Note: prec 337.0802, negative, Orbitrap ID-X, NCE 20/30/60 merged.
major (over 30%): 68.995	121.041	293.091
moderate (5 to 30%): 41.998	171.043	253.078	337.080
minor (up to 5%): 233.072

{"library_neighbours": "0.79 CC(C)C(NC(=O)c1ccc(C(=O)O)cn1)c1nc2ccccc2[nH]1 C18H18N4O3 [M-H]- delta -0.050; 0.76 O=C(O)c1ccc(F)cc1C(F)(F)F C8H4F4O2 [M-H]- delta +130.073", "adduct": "[M-H]-", "neutral_mass": "338.0878", "formula": "C16H13F3N2O3", "fragments": "293.091 C15H12F3N2O-; 121.041 C6H5N2O-; 68.995 CF3-", "neutral_losses": "CO2 (carbon dioxide) to 293.091", "diagnostic_ions": "41.998 = cyanate", "smiles": "O=C(O)c1ccc(C(=O)NC(CC(F)(F)F)c2ccccc2)nc1"}
